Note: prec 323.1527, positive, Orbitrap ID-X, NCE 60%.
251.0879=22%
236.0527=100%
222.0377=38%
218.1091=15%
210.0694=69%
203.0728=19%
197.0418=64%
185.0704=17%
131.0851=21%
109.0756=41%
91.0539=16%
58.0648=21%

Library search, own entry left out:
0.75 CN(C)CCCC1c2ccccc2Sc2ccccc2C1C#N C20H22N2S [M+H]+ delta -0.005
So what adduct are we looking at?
[M+NH4]+
State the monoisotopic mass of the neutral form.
305.1198
Formula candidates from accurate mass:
C13H21FNO4P (-1.1 ppm), C17H20ClNO2 (+2.0 ppm), C15H19N3O2S (-3.0 ppm), C9H18F3N3O5 (-3.2 ppm), C10H22F2NO5P (-4.9 ppm); 21 CHNOPSFCl formulas within 5 ppm
Which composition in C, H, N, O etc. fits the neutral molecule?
C15H19N3O2S
What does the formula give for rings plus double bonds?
8
Connectivity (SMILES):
CCN1CCN(S(=O)(=O)c2cccc3cccnc23)CC1
